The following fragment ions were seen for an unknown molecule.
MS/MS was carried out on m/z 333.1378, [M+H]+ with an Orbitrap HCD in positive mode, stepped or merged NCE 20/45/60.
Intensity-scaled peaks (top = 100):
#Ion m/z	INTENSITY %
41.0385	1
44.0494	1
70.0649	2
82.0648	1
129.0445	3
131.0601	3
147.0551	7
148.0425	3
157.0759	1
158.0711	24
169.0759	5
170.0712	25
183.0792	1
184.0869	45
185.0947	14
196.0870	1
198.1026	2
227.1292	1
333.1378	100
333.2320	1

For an [M+H]+ ion, the uncharged species has mass 333.1378 - 1.0073 = 332.1305 Da.
For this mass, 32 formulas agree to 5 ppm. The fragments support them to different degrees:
C16H20N4O2S -0.5 ppm, 100%
C14H14F2N8 -1.3 ppm, 95%
C16H17F5N2 -2.0 ppm, 92%
C9H17FN10OS +4.1 ppm, 100%
C11H15F3N8O -4.7 ppm, 47%
Rather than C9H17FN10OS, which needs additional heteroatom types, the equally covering C16H20N4O2S is selected (-0.5 ppm, RDBE 9).
Peak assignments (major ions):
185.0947 C11H11N3+, loss of C5H10NO2S
184.0869 C11H10N3+, loss of C5H11NO2S
170.0712 C10H8N3+, loss of C6H13NO2S
169.0759 C11H9N2+, loss of C5H12N2O2S
158.0711 C9H8N3+, loss of C7H13NO2S
Which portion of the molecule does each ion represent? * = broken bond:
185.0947 *C1CN(c2cnc3ccccc3n2)C1
184.0869 *C1CN(c2cnc3ccccc3n2)C1
170.0712 *CN(C*)c1cnc2ccccc2n1
Best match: CN(CC1CN(c2cnc3ccccc3n2)C1)S(=O)(=O)C1CC1 [C16H20N4O2S]
